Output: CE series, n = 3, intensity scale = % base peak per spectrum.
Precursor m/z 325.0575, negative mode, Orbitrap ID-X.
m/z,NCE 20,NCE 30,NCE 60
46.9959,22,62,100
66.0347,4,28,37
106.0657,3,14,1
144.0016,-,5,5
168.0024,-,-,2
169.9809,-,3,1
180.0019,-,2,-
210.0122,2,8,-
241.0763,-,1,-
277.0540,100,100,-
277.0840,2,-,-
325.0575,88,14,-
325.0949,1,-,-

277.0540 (C14H11ClFN2O-) is most intense at low collision energy but is overtaken by 46.9959 (CH3S-) at high collision energy.
Question: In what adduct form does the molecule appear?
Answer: [M-H]-
Question: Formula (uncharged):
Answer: C15H16ClFN2OS
Question: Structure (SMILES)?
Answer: CSCCC(C(=O)Nc1ccc(F)c(Cl)c1)n1cccc1
